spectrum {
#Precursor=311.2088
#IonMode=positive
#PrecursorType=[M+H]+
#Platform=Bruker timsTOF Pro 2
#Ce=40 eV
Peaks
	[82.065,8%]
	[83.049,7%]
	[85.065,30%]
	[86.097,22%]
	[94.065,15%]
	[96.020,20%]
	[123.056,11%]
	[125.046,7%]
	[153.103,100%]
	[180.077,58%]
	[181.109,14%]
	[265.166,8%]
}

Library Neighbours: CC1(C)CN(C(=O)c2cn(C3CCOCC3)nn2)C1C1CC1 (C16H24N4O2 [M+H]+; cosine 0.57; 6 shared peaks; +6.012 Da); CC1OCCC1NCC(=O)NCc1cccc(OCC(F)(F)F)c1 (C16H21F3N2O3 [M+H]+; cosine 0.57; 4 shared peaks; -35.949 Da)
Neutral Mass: 310.2005
Candidate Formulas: C15H26N4O3 (+3.3 ppm), C9H27N8O2P (+6.7 ppm), C14H30O7 (+7.6 ppm), C20H26N2O (-9.6 ppm); 14 CHNOPSFCl formulas within 10 ppm
Formula: C15H26N4O3
Fragments: 180.077 C8H10N3O2+, 86.097 C5H12N+, 85.065 C5H9O+
Smiles: CCOCC(NC(=O)c1cn(C2CCOCC2)nn1)C(C)C
Name: N-(1-ethoxy-3-methylbutan-2-yl)-1-(oxan-4-yl)-1H-1,2,3-triazole-4-carboxamide
